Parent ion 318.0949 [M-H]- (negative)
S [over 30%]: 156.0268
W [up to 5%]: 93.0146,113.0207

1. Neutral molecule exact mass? 319.1020
2. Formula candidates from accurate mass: C17H15F2NO3 (+0.6 ppm), C10H21ClF2N3O2P (-1.9 ppm), C10H20F2NO6P (+8.0 ppm), C9H16F3N3O6 (+9.6 ppm); 57 CHNOPSFCl formulas within 10 ppm
3. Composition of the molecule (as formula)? C17H15F2NO3
4. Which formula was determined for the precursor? C17H14F2NO3-
5. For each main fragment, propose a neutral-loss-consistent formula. 156.0268 C7H4F2NO-, 113.0207 C6H3F2-, 93.0146 C6H2F-
6. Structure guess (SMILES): CC(CNC(=O)c1cc(F)cc(F)c1)(C(=O)O)c1ccccc1
7. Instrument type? Bruker timsTOF Pro 2
8. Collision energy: stepped 20/40/60 eV
9. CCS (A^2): 171.8
